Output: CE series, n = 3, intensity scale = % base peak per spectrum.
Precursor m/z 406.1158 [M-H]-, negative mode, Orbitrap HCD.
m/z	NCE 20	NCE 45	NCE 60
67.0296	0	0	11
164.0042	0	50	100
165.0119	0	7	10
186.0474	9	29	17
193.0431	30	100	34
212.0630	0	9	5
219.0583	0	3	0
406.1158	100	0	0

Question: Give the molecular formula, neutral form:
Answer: C18H19F2N5O2S
Question: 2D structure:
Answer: CCOc1cccc2sc(N3CCN(c4nc(C(F)F)cc(=O)[nH]4)CC3)nc12
